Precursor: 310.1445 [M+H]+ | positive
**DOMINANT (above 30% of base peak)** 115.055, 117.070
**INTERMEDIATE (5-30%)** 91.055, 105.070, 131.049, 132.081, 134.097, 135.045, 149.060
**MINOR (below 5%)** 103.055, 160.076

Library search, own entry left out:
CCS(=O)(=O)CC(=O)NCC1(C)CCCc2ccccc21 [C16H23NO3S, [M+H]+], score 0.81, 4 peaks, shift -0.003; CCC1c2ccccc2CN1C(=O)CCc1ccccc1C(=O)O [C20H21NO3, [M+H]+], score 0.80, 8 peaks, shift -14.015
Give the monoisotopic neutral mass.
309.1365
MolecularFormula:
C19H19NO3
Parent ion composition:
C19H20NO3+
What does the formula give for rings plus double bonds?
11
Compound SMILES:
CC1c2ccccc2CN1C(=O)CCc1ccc(C(=O)O)cc1
Chemical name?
4-{3-[(1S)-1-methyl-2,3-dihydro-1H-isoindol-2-yl]-3-oxopropyl}benzoic acid
MS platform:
Bruker timsTOF Pro 2
Which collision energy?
40 eV
CCS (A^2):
176.3
